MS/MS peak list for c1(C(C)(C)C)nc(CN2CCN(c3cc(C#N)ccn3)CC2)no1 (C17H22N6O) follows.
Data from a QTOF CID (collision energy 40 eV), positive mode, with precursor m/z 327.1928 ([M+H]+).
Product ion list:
s, over 30%: [172.0876 [C10H10N3+], 146.0719 [C8H8N3+]]
m, 5 to 30%: [201.1142 [C11H13N4+], 186.0905, 158.0713 [C9H8N3+], 144.0559 [C8H6N3+], 103.0293 [C6H3N2+], 82.0652 [C5H8N+]]
w, up to 5%: [171.0706, 170.0716 [C10H8N3+], 157.0642, 130.0404 [C7H4N3+], 120.0554 [C6H6N3+]]
Ion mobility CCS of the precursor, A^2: 190.1
